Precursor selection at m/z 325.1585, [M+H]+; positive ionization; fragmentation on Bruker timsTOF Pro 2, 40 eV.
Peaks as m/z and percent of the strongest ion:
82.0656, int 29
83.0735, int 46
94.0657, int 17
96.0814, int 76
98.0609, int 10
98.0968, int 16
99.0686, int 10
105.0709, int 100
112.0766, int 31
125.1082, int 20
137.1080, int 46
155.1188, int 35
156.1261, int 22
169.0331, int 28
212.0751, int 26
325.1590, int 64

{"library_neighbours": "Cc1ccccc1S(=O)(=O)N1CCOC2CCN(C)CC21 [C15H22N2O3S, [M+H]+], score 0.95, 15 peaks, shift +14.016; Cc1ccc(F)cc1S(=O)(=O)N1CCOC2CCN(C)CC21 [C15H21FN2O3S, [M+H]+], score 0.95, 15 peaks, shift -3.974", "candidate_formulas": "C16H24N2O3S (+1.4 ppm), C21H21FO2 (-4.1 ppm), C10H25N6O2PS (+4.6 ppm), C13H26Cl2N4O (+8.8 ppm), C12H26ClN4O2P (+9.4 ppm); 40 CHNOPSFCl formulas within 10 ppm", "formula": "C16H24N2O3S", "fragments": "169.0331 C8H9O2S+, 155.1188 C8H15N2O+, 137.1080 C8H13N2+, 112.0766 C6H10NO+, 105.0709 C8H9+, 96.0814 C6H10N+, 83.0735 C5H9N+, 82.0656 C5H8N+", "rdbe": "6", "groups": "tertiary amine, sulfonamide, benzene ring, piperidine, morpholine", "name": "4-(2,4-dimethylbenzenesulfonyl)-6-methyl-octahydro-2H-pyrido[4,3-b][1,4]oxazine", "smiles": "Cc1ccc(S(=O)(=O)N2CCOC3CCN(C)CC32)c(C)c1"}
